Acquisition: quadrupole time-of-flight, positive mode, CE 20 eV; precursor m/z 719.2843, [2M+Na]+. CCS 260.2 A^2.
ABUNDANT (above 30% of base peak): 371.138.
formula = C21H20N2O3
fragments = 371.138 C21H20N2NaO3+
